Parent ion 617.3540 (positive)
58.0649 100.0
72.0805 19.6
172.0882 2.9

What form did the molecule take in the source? [M+H]+. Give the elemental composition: C32H48N4O8. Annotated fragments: 72.0805 C4H10N+; 58.0649 C3H8N+. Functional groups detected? lactam, ketone, alcohol, methoxy, tertiary amine, carbamate. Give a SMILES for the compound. COC1C=CC=C(C)C(=O)NC2=CC(=O)C(NCCN(C)C)=C(CC(C)CC(OC)C(O)C(C)C=C(C)C1OC(N)=O)C2=O. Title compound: alvespimycin. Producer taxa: Trichosanthes kirilowii, Cullen corylifolium. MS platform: Orbitrap ID-X. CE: 60% (normalized).
